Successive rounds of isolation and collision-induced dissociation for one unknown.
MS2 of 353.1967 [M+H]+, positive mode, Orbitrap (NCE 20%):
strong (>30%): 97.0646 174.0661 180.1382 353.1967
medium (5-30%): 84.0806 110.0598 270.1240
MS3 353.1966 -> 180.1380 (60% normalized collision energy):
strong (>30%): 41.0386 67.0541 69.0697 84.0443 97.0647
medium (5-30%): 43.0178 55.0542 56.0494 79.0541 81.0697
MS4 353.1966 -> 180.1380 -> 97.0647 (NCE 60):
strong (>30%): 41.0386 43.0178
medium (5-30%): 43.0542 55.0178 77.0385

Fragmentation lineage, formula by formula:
C20H25N4O2+ -(C9H7N3O)-> C11H18NO+ -(C5H9N)-> C6H9O+
FORMULA	C20H24N4O2
SMILES	CC1(C)CC1C(=O)N1CCC(Oc2ncc(-c3ccncc3)cn2)CC1
NAME	2-{[1-(2,2-dimethylcyclopropanecarbonyl)piperidin-4-yl]oxy}-5-(pyridin-4-yl)pyrimidine
